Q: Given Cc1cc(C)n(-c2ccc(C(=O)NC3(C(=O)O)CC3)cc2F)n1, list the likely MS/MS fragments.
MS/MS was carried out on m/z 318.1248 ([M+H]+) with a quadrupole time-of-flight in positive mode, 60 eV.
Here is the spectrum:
101.039 9
128.050 15
135.049 17
148.056 56
150.059 6
155.061 6
169.077 11
175.068 9
189.083 19
190.091 100
CCS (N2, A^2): 179.9
